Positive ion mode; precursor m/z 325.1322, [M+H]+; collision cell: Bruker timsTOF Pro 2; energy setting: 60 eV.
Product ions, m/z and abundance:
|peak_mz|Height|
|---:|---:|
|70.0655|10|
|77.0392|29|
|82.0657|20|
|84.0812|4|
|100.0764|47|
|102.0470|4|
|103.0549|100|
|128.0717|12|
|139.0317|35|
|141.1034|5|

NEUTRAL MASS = 324.1241
PRECURSOR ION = C16H22ClN2O3+
FRAGMENTS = 139.0317 C8H8Cl+; 103.0549 C8H7+; 100.0764 C5H10NO+; 82.0657 C5H8N+; 77.0392 C6H5+
DIAGNOSTIC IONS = 77.0392 = phenyl, 70.0655 = pyrrolinium (proline/pyrrolidine immonium)
FORMULA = C16H21ClN2O3
RDBE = 7
GROUPS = carboxylic acid, amide, tertiary amine, benzene ring, pyrrolidine, aryl chloride
SMILES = CC(c1ccc(Cl)cc1)N(C)C(=O)CN1CCCC1C(=O)O
